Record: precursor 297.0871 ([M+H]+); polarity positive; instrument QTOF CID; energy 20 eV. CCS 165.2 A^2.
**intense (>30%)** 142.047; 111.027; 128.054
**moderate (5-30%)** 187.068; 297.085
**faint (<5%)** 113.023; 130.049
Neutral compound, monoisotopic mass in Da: 296.0795. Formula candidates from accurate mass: C14H14F2N2OS (+1.1 ppm), C16H18ClFS (-1.2 ppm), C11H21ClN2OS2 (+4.9 ppm), C15H17ClO4 (-5.8 ppm); 48 CHNOPSFCl formulas within 10 ppm. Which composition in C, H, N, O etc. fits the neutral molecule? C14H14F2N2OS. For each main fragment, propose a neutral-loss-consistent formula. 187.068 C8H9F2N2O+; 142.047 C7H6F2N+. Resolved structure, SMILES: O=C(CNc1cc(F)ccc1F)NCCc1cccs1.
